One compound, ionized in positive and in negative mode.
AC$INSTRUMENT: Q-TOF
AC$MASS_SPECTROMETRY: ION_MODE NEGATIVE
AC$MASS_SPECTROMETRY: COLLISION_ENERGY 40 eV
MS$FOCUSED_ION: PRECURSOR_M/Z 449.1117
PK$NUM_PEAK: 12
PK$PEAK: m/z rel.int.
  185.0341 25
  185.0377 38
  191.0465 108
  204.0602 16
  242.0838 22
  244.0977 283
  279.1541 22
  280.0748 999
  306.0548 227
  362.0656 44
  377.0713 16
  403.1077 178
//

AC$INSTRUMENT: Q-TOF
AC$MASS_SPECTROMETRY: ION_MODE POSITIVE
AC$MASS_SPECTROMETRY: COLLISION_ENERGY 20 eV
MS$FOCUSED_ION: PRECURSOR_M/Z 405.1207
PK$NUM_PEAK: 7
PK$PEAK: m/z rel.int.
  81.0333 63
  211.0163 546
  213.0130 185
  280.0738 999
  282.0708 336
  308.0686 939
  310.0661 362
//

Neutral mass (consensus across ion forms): 404.1135 from 449.1117 as [M+HCOO]-, 404.1134 from 405.1207 as [M+H]+
Q: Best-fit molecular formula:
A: C20H21ClN2O5
Q: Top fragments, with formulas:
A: from the [M+H]+ precursor, 308.0686 C15H15ClNO4+, 280.0738 C14H15ClNO3+, 211.0163 C10H8ClO3+, 81.0333 C5H5O+
Q: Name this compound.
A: 1-(9-chloro-3,4-dihydro-2H-1,5-benzodioxepine-7-carbonyl)-N-[(furan-2-yl)methyl]pyrrolidine-2-carboxamide
Q: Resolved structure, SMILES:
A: O=C(NCc1ccco1)C1CCCN1C(=O)c1cc(Cl)c2c(c1)OCCCO2
